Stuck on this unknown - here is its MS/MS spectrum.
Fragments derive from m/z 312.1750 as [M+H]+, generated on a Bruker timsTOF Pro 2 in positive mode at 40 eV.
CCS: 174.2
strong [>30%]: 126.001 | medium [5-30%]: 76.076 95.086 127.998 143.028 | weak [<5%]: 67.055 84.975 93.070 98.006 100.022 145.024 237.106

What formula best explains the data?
C15H25N3O2S
Structure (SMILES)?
Cc1nscc1C(=O)NCC1(N(C)CCO)CCCCC1
